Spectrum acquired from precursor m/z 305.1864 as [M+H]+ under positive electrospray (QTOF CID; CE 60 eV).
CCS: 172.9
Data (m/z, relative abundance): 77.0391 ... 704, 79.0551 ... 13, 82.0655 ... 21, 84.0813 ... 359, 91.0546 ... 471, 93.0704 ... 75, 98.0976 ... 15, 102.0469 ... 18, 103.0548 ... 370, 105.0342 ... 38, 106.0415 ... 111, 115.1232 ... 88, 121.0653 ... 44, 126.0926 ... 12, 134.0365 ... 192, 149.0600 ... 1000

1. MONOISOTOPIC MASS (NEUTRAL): 304.1787
2. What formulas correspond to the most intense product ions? 149.0600 C9H9O2+; 134.0365 C8H6O2+; 115.1232 C6H15N2+; 106.0415 C7H6O+; 103.0548 C8H7+; 91.0546 C7H7+; 84.0813 C5H10N+; 77.0391 C6H5+
3. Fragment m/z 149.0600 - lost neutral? C8H16N2O
4. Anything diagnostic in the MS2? 105.0342 = benzoyl, 91.0546 = benzyl/tropylium, 77.0391 = phenyl
5. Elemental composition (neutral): C17H24N2O3
6. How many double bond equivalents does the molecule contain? 7
7. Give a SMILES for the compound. CCc1ccc(C(=O)N(C)CC2CCN(C(C)=O)C2)c(O)c1
8. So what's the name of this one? N-[(1-acetylpyrrolidin-3-yl)methyl]-4-ethyl-2-hydroxy-N-methylbenzamide
